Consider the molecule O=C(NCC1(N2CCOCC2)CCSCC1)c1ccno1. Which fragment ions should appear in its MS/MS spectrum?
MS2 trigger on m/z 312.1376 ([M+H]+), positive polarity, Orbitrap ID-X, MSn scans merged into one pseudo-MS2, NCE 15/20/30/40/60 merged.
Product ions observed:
```
46.9950 [3] "CH3S+"
67.0540 [4]
70.0648 [7] "C4H8N+"
77.0384 [4]
79.0540 [36]
85.0104 [7] "C4H5S+"
88.0754 [46] "C4H10NO+"
95.0490 [4] "C6H7O+"
96.0078 [5] "C4H2NO2+"
113.0417 [53] "C6H9S+"
122.0598 [4] "C7H8NO+"
225.0693 [30] "C10H13N2O2S+"
312.1378 [100] "C14H22N3O3S+"
```
